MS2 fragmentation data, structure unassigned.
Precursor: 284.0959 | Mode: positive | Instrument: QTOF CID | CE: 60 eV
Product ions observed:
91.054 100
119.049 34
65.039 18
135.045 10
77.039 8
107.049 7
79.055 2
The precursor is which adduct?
[M+H]+
What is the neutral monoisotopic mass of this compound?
283.0878
Formula, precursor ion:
C13H18NO4S+
Propose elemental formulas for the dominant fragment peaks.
119.049 C8H7O+; 91.054 C7H7+; 65.039 C5H5+
m/z 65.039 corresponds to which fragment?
C5H5+
Neutral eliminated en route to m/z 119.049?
C5H11NO3S
Is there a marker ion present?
91.054 = benzyl/tropylium, 77.039 = phenyl
Based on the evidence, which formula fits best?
C13H17NO4S
Unsaturation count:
6
Functional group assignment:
sulfonamide, benzene ring, morpholine
Inferred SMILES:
CC1CN(S(=O)(=O)c2ccc3c(c2)CCO3)CCO1
